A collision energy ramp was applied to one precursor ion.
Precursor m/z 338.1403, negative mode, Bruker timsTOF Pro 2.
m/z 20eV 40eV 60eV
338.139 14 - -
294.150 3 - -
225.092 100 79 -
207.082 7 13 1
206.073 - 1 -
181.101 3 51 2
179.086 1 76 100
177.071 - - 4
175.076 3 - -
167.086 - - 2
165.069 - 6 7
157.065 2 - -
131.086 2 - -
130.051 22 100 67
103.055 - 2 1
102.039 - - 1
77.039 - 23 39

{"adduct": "[M-H]-", "fragments": "207.082 C15H11O-; 181.101 C14H13-; 179.086 C14H11-; 130.051 C5H8NO3-; 77.039 C6H5-", "formula": "C20H21NO4", "name": "4-(3,3-diphenylpropanoyl)morpholine-3-carboxylic acid", "smiles": "O=C(O)C1COCCN1C(=O)CC(c1ccccc1)c1ccccc1"}
